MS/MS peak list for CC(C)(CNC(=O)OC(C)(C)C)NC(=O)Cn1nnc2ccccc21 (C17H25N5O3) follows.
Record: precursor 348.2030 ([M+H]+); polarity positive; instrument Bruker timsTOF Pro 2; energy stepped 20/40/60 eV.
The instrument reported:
(84.0815 11) [C5H10N+]; (98.0603 11) [C5H8NO+]; (121.0767 8) [C7H9N2+]; (122.0604 10); (132.0450 20); (149.0715 14); (203.1187 11); (230.1414 30) [C12H16N5+]; (231.1249 33) [C12H15N4O+]; (248.1513 100) [C12H18N5O+]; (292.1417 30) [C13H18N5O3+]; (348.2038 20) [C17H26N5O3+]
